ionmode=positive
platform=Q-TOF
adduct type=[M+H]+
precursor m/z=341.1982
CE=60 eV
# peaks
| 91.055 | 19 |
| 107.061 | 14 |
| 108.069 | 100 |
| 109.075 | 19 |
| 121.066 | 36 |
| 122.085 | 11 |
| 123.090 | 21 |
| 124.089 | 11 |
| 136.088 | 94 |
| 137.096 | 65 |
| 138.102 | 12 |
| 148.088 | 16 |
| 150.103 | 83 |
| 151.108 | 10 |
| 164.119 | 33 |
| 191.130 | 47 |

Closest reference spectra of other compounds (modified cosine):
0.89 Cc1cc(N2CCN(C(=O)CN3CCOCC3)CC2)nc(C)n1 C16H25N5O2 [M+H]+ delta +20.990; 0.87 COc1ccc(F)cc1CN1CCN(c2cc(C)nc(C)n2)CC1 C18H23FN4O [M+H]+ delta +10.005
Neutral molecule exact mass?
340.1899
Formula:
C19H24N4O2
Characteristic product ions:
91.055 = benzyl/tropylium
Q: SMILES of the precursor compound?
c1ccccc1C(OC)C(=O)N1CCN(c2cc(C)nc(C)n2)CC1
